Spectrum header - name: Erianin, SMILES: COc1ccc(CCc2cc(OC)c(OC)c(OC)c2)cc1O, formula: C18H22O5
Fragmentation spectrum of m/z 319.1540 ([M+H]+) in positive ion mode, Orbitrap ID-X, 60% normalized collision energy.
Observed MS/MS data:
s [above 30% of base peak]: m/z 91.054 [C7H7+], 119.049 [C8H7O+], 137.060 [C8H9O2+]
m [5-30%]: m/z 165.055 [C9H9O3+], 151.075 [C9H11O2+], 136.052 [C8H8O2+], 95.049 [C6H7O+], 180.078 [C10H12O3+], 133.028 [C8H5O2+], 122.036 [C7H6O2+], 149.060 [C9H9O2+]
w [below 5%]: m/z 164.083 [C10H12O2+], 135.044 [C8H7O2+], 79.054 [C6H7+], 121.065 [C8H9O+], 181.086 [C10H13O3+], 150.067 [C9H10O2+], 105.070 [C8H9+], 65.038 [C5H5+]
